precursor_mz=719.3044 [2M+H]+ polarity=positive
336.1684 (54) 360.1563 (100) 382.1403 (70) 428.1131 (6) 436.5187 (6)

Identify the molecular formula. C18H21N3O5. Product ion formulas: 360.1563 C18H22N3O5+. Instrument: Bruker timsTOF Pro 2. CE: 20 eV. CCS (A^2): 248.2.
